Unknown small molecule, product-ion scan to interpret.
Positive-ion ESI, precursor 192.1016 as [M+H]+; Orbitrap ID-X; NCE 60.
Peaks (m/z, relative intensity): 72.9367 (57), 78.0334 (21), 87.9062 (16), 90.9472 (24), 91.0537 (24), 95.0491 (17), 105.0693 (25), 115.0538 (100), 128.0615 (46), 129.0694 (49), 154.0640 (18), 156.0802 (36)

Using [M+H]+, the arithmetic 192.1016 - 1.0073 gives 191.0943 Da for M.
There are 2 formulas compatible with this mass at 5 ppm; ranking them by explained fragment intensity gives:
C11H13NO2 -1.6 ppm, 65%
C6H14ClN5 +2.9 ppm, 0%
For C11H13NO2, m/z 115.0538 corresponds to C9H7+; C6H14ClN5 offers no such fragment.
The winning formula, C11H13NO2, shows a -1.6 ppm deviation and RDBE 6.
Interpreting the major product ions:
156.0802 C11H10N+, loss of two waters (H4O2)
129.0694 C10H9+, loss of CH5NO2
128.0615 C10H8+, loss of CH6NO2
115.0538 C9H7+, loss of C2H7NO2
105.0693 C8H9+, loss of C3H5NO2
91.0537 C7H7+, loss of C4H7NO2; benzyl/tropylium
78.0334 C5H4N+, loss of C6H10O2
Likely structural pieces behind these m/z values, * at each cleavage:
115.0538 *C1(*)CCc2ccccc21
105.0693 *CCc1ccccc1*
91.0537 *Cc1ccccc1*
Which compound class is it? Carboxylic acids and derivatives
Answer: C11H13NO2, CNC1(C(=O)O)CCc2ccccc21
